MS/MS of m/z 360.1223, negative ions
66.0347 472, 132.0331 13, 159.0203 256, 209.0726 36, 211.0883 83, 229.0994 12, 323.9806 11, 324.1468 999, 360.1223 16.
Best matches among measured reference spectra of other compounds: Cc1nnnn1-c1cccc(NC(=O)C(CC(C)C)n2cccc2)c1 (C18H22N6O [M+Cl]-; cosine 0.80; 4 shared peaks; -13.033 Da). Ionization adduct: [M+Cl]-. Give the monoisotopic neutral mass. 325.1539. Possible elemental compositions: C16H23NO6 (+1.1 ppm), C9H20F5N5O2 (-2.5 ppm), C17H19N5O2 (-3.0 ppm); 15 CHNOPSFCl formulas within 5 ppm. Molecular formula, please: C17H19N5O2. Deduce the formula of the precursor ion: C17H19ClN5O2-. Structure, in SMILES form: CC(C)n1nnc2ccc(NC(=O)CCn3cccc3)cc2c1=O. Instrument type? Orbitrap ID-X. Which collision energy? merged NCE 15/20/60.
